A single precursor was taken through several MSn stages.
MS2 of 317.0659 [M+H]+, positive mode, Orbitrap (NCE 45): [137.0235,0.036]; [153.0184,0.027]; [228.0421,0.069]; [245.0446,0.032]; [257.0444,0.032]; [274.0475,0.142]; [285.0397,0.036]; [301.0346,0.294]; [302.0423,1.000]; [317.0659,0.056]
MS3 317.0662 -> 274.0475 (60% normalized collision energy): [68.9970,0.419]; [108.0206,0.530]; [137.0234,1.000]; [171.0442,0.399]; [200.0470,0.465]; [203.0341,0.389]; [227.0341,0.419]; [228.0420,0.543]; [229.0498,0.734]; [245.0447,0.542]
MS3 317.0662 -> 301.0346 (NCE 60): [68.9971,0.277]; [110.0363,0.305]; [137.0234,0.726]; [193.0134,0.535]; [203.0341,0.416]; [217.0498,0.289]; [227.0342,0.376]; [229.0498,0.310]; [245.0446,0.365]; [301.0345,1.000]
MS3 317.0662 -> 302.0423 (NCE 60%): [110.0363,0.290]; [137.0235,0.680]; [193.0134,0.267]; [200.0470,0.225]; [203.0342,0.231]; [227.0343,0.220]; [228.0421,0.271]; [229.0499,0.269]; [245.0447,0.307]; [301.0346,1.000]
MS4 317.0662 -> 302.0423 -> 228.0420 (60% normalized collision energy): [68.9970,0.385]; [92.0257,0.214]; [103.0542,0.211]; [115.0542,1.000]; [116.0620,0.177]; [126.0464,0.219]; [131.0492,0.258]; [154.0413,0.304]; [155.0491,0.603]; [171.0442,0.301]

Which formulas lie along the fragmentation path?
C16H13O7+ -(C2H3O)-> C14H10O6+
C16H13O7+ -(CH4)-> C15H9O7+
C16H13O7+ -(CH3)-> C15H10O7+
Which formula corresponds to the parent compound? C16H12O7
Which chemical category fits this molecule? Flavonoids / O-methylated flavonoids
Proper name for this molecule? 3-O-Methylquercetin
Putative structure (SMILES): COc1c(-c2ccc(O)c(O)c2)oc2cc(O)cc(O)c2c1=O
